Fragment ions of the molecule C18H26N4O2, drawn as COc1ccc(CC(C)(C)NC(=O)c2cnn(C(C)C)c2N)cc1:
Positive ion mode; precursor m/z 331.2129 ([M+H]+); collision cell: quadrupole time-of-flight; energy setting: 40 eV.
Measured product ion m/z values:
110.0356 | 100; 121.0657 | 63; 163.1126 | 26; 127.0621 | 24; 134.0720 | 8; 135.0809 | 8; 152.0828 | 8; 91.0548 | 3; 109.0656 | 3; 84.0565 | 2
